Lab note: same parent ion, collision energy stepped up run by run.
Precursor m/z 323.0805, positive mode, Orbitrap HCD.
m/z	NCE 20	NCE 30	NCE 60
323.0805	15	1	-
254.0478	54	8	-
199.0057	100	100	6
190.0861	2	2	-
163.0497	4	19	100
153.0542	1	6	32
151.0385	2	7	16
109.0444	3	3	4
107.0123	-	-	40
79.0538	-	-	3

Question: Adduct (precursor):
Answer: [M+H]+
Question: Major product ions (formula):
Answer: 254.0478 C11H12NO4S+, 199.0057 C8H7O4S+, 107.0123 C6H3O2+
Question: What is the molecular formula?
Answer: C13H14N4O4S
Question: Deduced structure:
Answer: O=S(=O)(c1ccc2c(c1)OCCO2)N1CC(n2ccnn2)C1
